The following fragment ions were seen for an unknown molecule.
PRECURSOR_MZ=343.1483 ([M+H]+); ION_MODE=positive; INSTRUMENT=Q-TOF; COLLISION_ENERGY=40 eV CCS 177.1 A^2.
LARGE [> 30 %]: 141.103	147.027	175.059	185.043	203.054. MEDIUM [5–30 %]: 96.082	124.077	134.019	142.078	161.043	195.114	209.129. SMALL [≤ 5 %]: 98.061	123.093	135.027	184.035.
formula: C19H22N2O2S
smiles: O=C1NCC2C1CCCN2C(=O)CCCc1csc2ccccc12
